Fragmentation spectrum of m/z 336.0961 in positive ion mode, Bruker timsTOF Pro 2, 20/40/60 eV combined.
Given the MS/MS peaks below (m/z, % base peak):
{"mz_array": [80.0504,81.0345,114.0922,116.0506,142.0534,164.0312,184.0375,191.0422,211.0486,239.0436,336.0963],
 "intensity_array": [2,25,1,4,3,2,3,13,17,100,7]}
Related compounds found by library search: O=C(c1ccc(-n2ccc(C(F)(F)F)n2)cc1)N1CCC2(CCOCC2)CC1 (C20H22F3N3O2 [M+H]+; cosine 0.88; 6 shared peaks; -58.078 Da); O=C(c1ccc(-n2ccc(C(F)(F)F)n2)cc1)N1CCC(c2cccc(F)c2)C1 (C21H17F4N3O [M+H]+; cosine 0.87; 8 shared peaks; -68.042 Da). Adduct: [M+H]+. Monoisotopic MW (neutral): 335.0882. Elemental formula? C16H12F3N3O2. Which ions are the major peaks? 239.0436 C11H6F3N2O+; 211.0486 C10H6F3N2+. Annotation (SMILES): O=C(NCc1ccoc1)c1cccc(-n2nccc2C(F)(F)F)c1. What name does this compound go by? N-[(furan-3-yl)methyl]-3-[5-(trifluoromethyl)-1H-pyrazol-1-yl]benzamide.
